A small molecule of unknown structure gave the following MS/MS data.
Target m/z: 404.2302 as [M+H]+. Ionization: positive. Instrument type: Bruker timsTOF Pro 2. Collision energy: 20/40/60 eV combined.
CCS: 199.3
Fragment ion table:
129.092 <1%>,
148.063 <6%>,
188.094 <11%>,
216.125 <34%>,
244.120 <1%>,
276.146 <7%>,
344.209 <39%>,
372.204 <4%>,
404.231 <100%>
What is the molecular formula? C20H29N5O4
Detected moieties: ester, alcohol, methoxy, aniline nitrogen, piperidine, imidazole, pyrimidine
Structure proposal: COC(=O)C1(C)CCCN(c2ncnc3c2ncn3CC2(CO)CCOCC2)C1
What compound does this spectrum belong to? methyl 1-(9-{[4-(hydroxymethyl)oxan-4-yl]methyl}-9H-purin-6-yl)-3-methylpiperidine-3-carboxylate
